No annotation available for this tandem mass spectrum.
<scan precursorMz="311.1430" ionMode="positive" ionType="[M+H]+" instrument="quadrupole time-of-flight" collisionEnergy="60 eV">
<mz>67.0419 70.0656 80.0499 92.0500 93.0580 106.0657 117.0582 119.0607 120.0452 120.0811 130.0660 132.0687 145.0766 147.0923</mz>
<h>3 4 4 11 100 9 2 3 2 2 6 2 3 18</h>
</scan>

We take [M+H]+, so the intact neutral weighs 311.1430 - 1.0073 = 310.1357 Da.
Mass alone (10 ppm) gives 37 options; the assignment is C15H22N2O3S, error +2.0 ppm, RDBE 6.
Main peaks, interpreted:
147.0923 C9H11N2+, loss of C6H12O3S
130.0660 C9H8N+, loss of C6H15NO3S
119.0607 C7H7N2+, loss of C8H16O3S
106.0657 C7H8N+, loss of C8H15NO3S
93.0580 C6H7N+, loss of C9H16NO3S
92.0500 C6H6N+, loss of C9H17NO3S
80.0499 C5H6N+, loss of C10H17NO3S
70.0656 C4H8N+, loss of C11H15NO3S; pyrrolinium (proline/pyrrolidine immonium)
Structural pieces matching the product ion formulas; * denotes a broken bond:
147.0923 *N1CCCC1c1ccncc1
130.0660 *CCCC(*)c1ccncc1
106.0657 *CC(*)c1ccncc1
93.0580 *C(*)c1ccncc1
Identified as 2-(2-methylpropanesulfonyl)-1-[2-(pyridin-4-yl)pyrrolidin-1-yl]ethan-1-one (C15H22N2O3S); SMILES: CC(C)CS(=O)(=O)CC(=O)N1CCCC1c1ccncc1
